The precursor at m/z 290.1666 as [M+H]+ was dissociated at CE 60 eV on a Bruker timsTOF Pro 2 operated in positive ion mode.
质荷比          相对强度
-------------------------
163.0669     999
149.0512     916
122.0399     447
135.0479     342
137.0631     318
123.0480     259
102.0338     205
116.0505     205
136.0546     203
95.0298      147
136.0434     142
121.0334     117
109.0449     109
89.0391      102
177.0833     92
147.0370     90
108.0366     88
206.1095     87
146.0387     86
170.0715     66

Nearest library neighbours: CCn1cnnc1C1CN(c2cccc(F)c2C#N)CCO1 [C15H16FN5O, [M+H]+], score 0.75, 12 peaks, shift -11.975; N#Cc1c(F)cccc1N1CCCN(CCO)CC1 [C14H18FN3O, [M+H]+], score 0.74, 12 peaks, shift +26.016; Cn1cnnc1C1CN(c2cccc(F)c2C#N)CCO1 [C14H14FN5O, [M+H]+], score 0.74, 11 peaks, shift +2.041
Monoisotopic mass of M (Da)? 289.1590
Possible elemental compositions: C8H22ClF2N7 (0.0 ppm), C16H20FN3O (+1.0 ppm), C18H24ClN (-1.4 ppm); 12 CHNOPSFCl formulas within 10 ppm
Empirical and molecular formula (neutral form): C16H20FN3O
Identify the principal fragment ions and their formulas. 163.0669 C9H8FN2+; 149.0512 C8H6FN2+; 137.0631 C8H8FN+; 135.0479 C8H6FN+; 122.0399 C7H5FN+
Which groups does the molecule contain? amide; aniline nitrogen; nitrile; benzene ring; piperazine; aryl fluoride
Structure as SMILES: CC(C)(C)C(=O)N1CCN(c2ccc(C#N)cc2F)CC1
